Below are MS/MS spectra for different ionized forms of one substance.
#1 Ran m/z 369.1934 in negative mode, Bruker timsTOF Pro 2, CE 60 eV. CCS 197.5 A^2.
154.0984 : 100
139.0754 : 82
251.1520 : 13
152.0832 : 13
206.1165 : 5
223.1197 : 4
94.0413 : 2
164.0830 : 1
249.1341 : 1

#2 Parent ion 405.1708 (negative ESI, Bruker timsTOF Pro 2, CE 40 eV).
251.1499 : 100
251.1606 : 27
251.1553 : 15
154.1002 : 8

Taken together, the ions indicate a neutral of 370.2007 from 369.1934 as [M-H]-, 370.2014 from 405.1708 as [M+Cl]-.
formula: C20H26N4O3
fragments: from the [M-H]- precursor, 251.1520 C12H19N4O2-, 223.1197 C10H15N4O2-, 154.0984 C7H12N3O-, 152.0832 C7H10N3O-
smiles: COCCc1cc(NC(=O)C2CCCN2C(=O)Cc2ccccc2)n(C)n1
